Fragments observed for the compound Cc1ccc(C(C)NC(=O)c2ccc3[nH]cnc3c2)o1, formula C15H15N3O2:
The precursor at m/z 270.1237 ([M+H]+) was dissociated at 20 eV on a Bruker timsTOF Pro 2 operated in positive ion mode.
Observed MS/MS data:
m/z, RelativeIntensity
109.066, 38
119.062, 2
145.041, 19
162.067, 100
188.083, 11
270.124, 95
Collision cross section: 176.4
